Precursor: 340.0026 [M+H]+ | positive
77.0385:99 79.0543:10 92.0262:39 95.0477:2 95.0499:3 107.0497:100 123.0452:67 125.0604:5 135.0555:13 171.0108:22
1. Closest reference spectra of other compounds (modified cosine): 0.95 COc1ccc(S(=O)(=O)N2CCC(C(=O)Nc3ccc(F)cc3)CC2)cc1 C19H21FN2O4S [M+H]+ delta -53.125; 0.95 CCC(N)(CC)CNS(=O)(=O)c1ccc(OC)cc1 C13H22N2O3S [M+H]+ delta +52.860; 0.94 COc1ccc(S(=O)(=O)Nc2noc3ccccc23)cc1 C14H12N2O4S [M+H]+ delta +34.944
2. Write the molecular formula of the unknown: C10H8F3N3O3S2
3. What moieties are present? methoxy, sulfonamide, benzene ring, trifluoromethyl
4. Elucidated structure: N(c1nnc(C(F)(F)F)s1)S(=O)(=O)c1ccc(OC)cc1
5. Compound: 4-methoxy-N-[5-(trifluoromethyl)-1,3,4-thiadiazol-2-yl]benzene-1-sulfonamide
6. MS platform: Bruker timsTOF Pro 2
7. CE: 40 eV
8. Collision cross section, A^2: 166.7
